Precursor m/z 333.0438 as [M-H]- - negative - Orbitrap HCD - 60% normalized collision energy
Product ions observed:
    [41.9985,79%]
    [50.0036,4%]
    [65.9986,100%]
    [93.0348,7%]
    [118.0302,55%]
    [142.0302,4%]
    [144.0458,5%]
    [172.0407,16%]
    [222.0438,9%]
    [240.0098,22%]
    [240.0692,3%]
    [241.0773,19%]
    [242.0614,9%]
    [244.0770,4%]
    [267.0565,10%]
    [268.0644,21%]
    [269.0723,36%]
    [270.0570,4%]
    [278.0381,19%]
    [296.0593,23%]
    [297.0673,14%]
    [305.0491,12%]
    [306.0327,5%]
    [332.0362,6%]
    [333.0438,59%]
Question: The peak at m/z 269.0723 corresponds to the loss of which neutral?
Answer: CHClO
Question: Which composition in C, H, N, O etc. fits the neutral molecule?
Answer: C19H11ClN2O2
Question: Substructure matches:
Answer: nitrile, benzene ring, pyridine, aryl chloride
Question: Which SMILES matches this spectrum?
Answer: N#Cc1c(-c2ccccc2Cl)c2c([nH]c1=O)-c1ccccc1OC2
